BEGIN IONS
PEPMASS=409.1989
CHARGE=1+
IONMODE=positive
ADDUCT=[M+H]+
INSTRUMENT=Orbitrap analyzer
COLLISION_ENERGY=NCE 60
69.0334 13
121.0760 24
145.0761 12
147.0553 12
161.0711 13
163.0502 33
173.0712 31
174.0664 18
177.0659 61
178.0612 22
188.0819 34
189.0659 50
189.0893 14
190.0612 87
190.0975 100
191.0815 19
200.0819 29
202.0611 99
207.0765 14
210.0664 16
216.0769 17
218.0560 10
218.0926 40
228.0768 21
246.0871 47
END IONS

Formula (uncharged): C21H24N6O3. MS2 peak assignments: 246.0871 C12H12N3O3+, 218.0926 C11H12N3O2+, 202.0611 C10H8N3O2+, 190.0975 C10H12N3O+, 190.0612 C9H8N3O2+, 189.0659 C10H9N2O2+, 188.0819 C10H10N3O+, 163.0502 C8H7N2O2+. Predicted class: Diazinanes / Piperazines. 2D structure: Cc1oc2ncnc(N3CCOCC3)c2c1C(=O)N1CCN(c2ccccn2)CC1. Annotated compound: 4-{6-METHYL-5-[4-(PYRIDIN-2-YL)PIPERAZINE-1-CARBONYL]FURO[2,3-D]PYRIMIDIN-4-YL}MORPHOLINE.
